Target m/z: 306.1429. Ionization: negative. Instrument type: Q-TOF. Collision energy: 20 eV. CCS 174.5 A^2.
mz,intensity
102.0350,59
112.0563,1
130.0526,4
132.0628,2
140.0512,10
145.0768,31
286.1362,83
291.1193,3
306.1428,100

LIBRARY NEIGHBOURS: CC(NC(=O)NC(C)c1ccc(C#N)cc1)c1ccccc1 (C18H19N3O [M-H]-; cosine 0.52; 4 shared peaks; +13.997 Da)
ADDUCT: [M-H]-
FORMULA: C16H19F2N3O
PRECURSOR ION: C16H18F2N3O-
RDBE: 8
SMILES: CN(Cc1ccc(C#N)cc1)C(=O)NC1CCC(F)(F)CC1
